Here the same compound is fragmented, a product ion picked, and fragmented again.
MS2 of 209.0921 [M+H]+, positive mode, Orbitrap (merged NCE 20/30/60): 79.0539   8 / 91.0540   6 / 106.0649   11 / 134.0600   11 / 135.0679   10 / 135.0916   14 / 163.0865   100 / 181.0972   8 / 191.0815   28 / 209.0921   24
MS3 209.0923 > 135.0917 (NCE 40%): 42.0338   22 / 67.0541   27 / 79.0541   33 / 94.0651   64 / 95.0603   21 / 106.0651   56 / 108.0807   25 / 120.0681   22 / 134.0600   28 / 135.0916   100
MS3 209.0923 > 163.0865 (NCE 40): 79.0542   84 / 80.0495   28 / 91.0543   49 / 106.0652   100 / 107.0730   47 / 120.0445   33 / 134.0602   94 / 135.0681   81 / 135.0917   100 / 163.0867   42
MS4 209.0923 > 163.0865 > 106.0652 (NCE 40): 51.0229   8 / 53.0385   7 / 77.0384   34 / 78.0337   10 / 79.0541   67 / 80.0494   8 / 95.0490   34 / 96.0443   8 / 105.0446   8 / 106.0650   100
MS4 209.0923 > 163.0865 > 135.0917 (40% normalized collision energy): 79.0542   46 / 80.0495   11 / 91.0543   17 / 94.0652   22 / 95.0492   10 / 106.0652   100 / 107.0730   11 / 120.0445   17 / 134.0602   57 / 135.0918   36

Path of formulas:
C10H13N2O3+ -(C2H2O3)-> C8H11N2+
C10H13N2O3+ -(CH2O2)-> C9H11N2O+ -(C2H3NO)-> C7H8N+
C10H13N2O3+ -(CH2O2)-> C9H11N2O+ -(CO)-> C8H11N2+
Question: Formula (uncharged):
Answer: C10H12N2O3
Question: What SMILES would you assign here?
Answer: O=C(O)Cn1ncc2c(c1=O)CCCC2
